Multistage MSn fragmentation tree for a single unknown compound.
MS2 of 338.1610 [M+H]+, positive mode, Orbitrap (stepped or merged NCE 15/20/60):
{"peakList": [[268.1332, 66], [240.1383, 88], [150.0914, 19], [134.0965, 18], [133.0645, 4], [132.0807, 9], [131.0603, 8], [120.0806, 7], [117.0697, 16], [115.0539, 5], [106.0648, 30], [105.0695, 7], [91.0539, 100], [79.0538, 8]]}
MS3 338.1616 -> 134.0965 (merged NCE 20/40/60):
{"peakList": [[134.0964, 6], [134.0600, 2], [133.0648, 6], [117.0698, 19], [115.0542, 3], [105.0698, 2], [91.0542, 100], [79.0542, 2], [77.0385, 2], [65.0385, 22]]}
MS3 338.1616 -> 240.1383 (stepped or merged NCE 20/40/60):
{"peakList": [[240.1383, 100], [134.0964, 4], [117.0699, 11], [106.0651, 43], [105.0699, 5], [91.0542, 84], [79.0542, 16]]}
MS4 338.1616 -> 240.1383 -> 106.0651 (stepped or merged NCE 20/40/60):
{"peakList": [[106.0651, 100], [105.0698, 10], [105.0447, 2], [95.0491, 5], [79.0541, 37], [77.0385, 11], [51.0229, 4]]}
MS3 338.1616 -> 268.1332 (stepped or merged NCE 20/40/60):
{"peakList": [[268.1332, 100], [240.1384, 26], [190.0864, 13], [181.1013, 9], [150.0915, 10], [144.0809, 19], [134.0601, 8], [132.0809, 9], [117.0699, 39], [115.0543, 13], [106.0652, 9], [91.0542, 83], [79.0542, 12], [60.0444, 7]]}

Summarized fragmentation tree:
C18H20N5O2+ -(C9H8N4O2)-> C9H12N+
C18H20N5O2+ -(C2H2N4O)-> C16H18NO+ -(C9H10O)-> C7H8N+
C18H20N5O2+ -(CH2N4)-> C17H18NO2+
Formula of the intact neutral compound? C18H19N5O2. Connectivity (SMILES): O=C(NC(CO)Cc1ccccc1)C(c1ccccc1)n1cnnn1.
